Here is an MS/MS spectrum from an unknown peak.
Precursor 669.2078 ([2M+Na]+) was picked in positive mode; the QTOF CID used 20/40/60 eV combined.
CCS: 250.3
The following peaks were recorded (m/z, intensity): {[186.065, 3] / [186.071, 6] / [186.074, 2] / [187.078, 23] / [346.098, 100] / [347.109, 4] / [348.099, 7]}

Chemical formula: C15H18FN3O2S. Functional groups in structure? aniline nitrogen; sulfonamide; benzene ring; pyrazole; aryl fluoride. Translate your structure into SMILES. C1Cc2ccc(C)c(F)c2N(S(=O)(=O)c2cnn(C)c2C)C1. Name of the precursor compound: 1-[(1,5-dimethyl-1H-pyrazol-4-yl)sulfonyl]-8-fluoro-7-methyl-1,2,3,4-tetrahydroquinoline.
